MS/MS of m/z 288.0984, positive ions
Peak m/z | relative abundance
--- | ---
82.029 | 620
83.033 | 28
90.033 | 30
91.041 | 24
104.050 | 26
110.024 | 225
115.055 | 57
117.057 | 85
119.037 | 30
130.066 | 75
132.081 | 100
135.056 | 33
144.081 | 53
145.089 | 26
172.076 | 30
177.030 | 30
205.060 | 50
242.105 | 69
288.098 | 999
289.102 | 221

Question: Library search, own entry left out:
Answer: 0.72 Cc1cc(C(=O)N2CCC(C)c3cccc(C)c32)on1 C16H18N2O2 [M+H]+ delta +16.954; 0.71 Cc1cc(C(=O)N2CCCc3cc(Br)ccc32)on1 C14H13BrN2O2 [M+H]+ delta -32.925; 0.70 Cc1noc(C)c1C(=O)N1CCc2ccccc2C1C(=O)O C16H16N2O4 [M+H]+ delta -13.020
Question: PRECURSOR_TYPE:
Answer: [M+H]+
Question: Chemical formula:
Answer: C14H13N3O4
Question: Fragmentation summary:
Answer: 132.081 C9H10N+; 130.066 C9H8N+; 117.057 C8H7N+; 110.024 C5H4NO2+; 82.029 C4H4NO+
Question: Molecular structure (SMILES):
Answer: Cc1cc(C(=O)N2CCCc3c2cccc3[N+](=O)[O-])on1
Question: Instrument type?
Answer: Bruker timsTOF Pro 2
Question: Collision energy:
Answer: 20/40/60 eV combined
Question: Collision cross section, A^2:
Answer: 164.0
